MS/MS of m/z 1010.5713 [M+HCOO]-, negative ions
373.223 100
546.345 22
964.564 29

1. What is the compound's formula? C52H79N5O12
2. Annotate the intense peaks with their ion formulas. 964.564 C52H78N5O12-
3. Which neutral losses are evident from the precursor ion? CH2O2 (formic acid from the adduct) to 964.564
4. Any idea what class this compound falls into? Phenylpropanoids and polyketides / Macrolide lactams
5. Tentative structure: COC1CC2CCC(C)C(O)(O2)C(=O)C(=O)N2CCCCC2C(=O)OC(C(C)CC2CCC(n3cnnn3)C(OC)C2)CC(=O)C(C)C=C(C)C(O)C(OC)C(=O)C(C)CC(C)C=CC=CC=C1C
6. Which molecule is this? Zotarolimus
7. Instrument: Orbitrap ID-X
8. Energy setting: NCE 15
